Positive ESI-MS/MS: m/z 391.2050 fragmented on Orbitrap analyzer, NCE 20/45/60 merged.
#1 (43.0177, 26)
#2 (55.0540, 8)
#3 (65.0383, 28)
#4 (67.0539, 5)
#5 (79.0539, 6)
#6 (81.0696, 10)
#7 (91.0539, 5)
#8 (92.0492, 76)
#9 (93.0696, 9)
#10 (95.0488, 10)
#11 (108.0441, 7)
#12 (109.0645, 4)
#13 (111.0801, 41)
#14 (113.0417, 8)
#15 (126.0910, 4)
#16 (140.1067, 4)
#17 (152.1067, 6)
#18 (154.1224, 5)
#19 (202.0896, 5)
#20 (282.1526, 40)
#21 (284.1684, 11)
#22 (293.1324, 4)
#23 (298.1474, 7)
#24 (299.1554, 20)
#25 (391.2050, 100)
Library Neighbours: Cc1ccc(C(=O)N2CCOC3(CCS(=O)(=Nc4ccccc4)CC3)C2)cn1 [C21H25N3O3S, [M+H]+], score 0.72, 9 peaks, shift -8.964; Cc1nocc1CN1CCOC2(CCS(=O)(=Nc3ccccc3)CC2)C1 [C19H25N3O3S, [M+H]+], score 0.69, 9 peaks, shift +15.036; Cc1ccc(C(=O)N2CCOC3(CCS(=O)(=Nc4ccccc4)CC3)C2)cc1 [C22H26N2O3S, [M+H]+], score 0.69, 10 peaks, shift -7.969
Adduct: [M+H]+
Candidate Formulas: C21H30N2O3S (0.0 ppm), C19H32FO5P (+1.5 ppm), C23H31ClO3 (+4.0 ppm), C12H31ClN6O6 (-4.2 ppm), C26H27FO2 (-4.6 ppm); 45 CHNOPSFCl formulas within 5 ppm
Formula: C21H30N2O3S
Fragments: 282.1526 C15H24NO2S+; 111.0801 C7H11O+; 92.0492 C6H6N+; 65.0383 C5H5+; 43.0177 C2H3O+
Smiles: CC12CC(CN3CCOC4(CCS(=O)(=Nc5ccccc5)CC4)C3)(CO1)C2
